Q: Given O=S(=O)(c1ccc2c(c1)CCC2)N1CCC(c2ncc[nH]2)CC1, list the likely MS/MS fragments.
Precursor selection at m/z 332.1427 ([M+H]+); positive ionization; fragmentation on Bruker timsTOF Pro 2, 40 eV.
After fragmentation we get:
69.0453/24; 82.0658/41; 95.0610/100; 108.0687/18; 115.0546/21; 117.0703/83; 150.1031/34; 332.1431/79
